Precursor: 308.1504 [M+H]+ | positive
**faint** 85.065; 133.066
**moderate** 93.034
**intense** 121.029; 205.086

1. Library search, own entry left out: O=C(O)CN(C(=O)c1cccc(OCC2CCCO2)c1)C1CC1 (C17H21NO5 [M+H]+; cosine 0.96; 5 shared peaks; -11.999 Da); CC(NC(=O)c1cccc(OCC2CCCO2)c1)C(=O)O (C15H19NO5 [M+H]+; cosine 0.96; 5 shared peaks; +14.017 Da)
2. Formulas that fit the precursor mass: C11H22ClF4N3 (-2.3 ppm), C16H21NO5 (+3.7 ppm), C10H22N5O4P (+7.1 ppm); 24 CHNOPSFCl formulas within 10 ppm
3. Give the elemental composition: C16H21NO5
4. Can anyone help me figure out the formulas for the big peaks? 205.086 C12H13O3+; 121.029 C7H5O2+; 93.034 C6H5O+
5. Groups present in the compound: carboxylic acid; amide; benzene ring
6. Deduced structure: CN(CCC(=O)O)C(=O)c1cccc(OCC2CCCO2)c1
7. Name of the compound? 3-(N-methyl-1-{3-[(oxolan-2-yl)methoxy]phenyl}formamido)propanoic acid
8. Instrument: Bruker timsTOF Pro 2
9. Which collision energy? 40 eV
10. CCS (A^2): 172.9
